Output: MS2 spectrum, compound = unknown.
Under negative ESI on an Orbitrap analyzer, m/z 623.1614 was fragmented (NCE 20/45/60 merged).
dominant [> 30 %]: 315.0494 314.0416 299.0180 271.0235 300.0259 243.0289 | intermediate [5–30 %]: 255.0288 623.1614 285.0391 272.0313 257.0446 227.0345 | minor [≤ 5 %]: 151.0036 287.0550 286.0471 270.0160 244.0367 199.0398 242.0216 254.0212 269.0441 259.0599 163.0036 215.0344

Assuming [M-H]-, what neutral mass results? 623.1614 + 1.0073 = 624.1687 Da.
There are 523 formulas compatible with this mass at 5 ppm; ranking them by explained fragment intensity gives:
C26H28N10O5S2 +0.2 ppm, 100%
C26H34F2O13S -0.2 ppm, 100%
C22H25FN10O11 -0.2 ppm, 100%
C28H32O16 -0.6 ppm, 100%
Coverage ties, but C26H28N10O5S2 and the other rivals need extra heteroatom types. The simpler C28H32O16 is right (-0.6 ppm; RDBE 13).
What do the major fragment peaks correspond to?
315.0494 C16H11O7-, loss of C12H20O9
314.0416 C16H10O7-, loss of C12H21O9
300.0259 C15H8O7-, loss of C13H23O9
299.0180 C15H7O7-, loss of C13H24O9
285.0391 C15H9O6-, loss of C13H22O10
271.0235 C14H7O6-, loss of C14H24O10
255.0288 C14H7O5-, loss of C14H24O11
The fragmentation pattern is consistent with COc1cc(-c2oc3cc(O)cc(O)c3c(=O)c2OC2OC(COC3OC(C)C(O)C(O)C3O)C(O)C(O)C2O)ccc1O, formula C28H32O16.
Predicted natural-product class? Shikimates and Phenylpropanoids > Flavonoids
